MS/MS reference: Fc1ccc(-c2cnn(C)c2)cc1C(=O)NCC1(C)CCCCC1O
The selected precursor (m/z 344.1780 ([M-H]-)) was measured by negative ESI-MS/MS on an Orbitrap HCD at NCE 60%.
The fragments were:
(41.9981, 46.5) [CNO-], (93.0217, 8.1) [C5H3NO-], (94.0294, 31.5) [C5H4NO-], (109.0655, 17.2) [C7H9O-], (111.0811, 66.0) [C7H11O-], (128.0502, 43.1), (148.0565, 7.0) [C9H7FN-], (155.0610, 100.0) [C10H7N2-], (175.0672, 17.5) [C10H8FN2-], (183.0920, 8.6)
